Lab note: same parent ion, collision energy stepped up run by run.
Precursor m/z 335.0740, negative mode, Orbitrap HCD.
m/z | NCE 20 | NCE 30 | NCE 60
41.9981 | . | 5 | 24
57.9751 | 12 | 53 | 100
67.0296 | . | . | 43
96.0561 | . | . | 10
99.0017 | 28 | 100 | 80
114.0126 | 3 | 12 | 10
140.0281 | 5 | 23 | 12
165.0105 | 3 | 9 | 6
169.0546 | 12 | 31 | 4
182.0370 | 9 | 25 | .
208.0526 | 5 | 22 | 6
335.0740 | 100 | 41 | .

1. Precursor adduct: [M-H]-
2. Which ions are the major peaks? 208.0526 C11H11ClNO-; 182.0370 C9H9ClNO-; 140.0281 C5H6N3S-; 114.0126 C3H4N3S-; 99.0017 C3H3N2S-; 67.0296 C3H3N2-; 41.9981 CNO-
3. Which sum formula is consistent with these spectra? C15H17ClN4OS
4. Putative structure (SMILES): C1C(NC(=O)CCc2cccc(Cl)c2)CN1c1nnc(C)s1
